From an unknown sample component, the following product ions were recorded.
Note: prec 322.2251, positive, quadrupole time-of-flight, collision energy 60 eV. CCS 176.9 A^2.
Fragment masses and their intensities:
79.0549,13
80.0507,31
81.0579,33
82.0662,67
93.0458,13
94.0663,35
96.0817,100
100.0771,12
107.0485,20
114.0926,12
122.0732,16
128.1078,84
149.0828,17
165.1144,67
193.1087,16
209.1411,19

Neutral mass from [M+H]+: 322.2251 - 1.0073 = 321.2178 Da.
How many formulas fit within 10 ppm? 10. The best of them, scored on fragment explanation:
C13H28FN5O3 +0.6 ppm, 93%
C14H32N3O3P -0.9 ppm, 82%
C16H27N5O2 +4.2 ppm, 100%
Consensus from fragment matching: C16H27N5O2 (+4.2 ppm error, RDBE 6).
Which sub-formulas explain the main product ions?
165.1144 C8H13N4+, loss of C8H15NO2
128.1078 C7H14NO+, loss of C9H14N4O
96.0817 C6H10N+, loss of C10H18N4O2
94.0663 C6H8N+, loss of C10H20N4O2
82.0662 C5H8N+, loss of C11H20N4O2
Structural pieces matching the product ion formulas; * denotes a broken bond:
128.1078 *CC1CC(OC)CN1C
96.0817 *CC1CC(*)CN1C
94.0663 *CC1CC(*)CN1C
82.0662 *C1CC(*)N(C)C1
In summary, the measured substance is COC1CC(CN(C)c2ccnc(N3CCOCC3)n2)N(C)C1, of composition C16H27N5O2.
